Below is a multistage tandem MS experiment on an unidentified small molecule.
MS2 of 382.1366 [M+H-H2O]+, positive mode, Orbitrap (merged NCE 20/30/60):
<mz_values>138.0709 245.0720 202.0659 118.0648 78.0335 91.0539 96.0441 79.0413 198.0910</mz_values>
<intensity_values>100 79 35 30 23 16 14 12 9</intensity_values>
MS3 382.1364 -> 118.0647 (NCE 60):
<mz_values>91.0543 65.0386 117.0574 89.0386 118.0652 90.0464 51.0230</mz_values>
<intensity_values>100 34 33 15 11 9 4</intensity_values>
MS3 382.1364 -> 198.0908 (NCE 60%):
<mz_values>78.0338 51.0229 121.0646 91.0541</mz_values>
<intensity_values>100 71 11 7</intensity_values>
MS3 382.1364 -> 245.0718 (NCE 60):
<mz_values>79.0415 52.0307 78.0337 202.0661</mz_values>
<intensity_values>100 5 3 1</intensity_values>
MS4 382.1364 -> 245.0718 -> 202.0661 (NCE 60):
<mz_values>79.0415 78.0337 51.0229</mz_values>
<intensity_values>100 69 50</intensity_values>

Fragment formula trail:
C21H18F2N3O2+ -(C13H10F2N2O2)-> C8H8N+
C21H18F2N3O2+ -(C8H8FN)-> C13H10FN2O2+ -(CHNO)-> C12H9FNO+
{"formula": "C21H19F2N3O3", "smiles": "O=C(NCc1ccc(Oc2cccnc2)c(F)c1)NCC(O)c1ccc(F)cc1"}
